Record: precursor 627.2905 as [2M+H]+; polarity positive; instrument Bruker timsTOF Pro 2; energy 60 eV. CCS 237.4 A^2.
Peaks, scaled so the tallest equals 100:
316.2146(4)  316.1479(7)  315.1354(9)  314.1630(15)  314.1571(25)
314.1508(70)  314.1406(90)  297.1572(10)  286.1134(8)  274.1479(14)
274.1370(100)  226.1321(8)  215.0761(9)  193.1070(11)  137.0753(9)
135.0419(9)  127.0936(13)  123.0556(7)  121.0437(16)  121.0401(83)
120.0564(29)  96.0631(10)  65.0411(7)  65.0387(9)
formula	C15H18F3N3O
fragments	127.0936 C8H12F+, 121.0401 C6H5N2O+, 65.0387 C5H5+
smiles	C1CN(C(=O)c2ccc(C)nn2)CC2(CCC2)C1C(F)(F)F
